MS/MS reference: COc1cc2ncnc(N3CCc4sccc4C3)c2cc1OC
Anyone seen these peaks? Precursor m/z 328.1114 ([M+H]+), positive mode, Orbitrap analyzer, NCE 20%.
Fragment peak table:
98.096 | 50; 199.979 | 101; 218.092 | 195; 328.112 | 1000
